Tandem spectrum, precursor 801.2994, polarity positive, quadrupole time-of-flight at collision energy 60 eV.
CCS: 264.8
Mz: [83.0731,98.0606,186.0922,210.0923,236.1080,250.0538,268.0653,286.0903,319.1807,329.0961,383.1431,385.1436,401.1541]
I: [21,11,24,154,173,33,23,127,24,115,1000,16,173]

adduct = [2M+H]+
neutral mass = 400.1457
formula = C21H24N2O4S
fragments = 250.0538 C12H12NO3S+, 236.1080 C16H14NO+, 210.0923 C14H12NO+
name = 1-[3-(1,2,3,4-tetrahydroquinoline-1-carbonyl)benzenesulfonyl]piperidin-3-ol
smiles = O=C(c1cccc(S(=O)(=O)N2CCCC(O)C2)c1)N1CCCc2ccccc21
